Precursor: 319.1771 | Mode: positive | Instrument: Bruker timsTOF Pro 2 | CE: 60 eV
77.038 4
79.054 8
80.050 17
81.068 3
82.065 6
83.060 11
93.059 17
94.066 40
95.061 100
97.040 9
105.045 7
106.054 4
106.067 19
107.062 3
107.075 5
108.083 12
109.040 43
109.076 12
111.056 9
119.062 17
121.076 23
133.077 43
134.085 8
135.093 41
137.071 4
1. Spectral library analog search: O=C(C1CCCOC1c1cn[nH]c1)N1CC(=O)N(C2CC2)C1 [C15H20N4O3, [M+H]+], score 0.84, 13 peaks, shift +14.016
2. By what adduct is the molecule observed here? [M+H]+
3. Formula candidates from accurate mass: C16H22N4O3 (+2.0 ppm), C13H26ClF3N2O (+3.9 ppm), C16H25ClF2N2 (+7.5 ppm), C14H21F3N4O (+9.7 ppm); 23 CHNOPSFCl formulas within 10 ppm
4. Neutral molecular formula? C16H22N4O3
5. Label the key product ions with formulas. 133.077 C8H9N2+, 109.040 C5H5N2O+, 95.061 C5H7N2+
6. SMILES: CCc1onc(C)c1NC(=O)C1CCCOC1c1cnn(C)c1
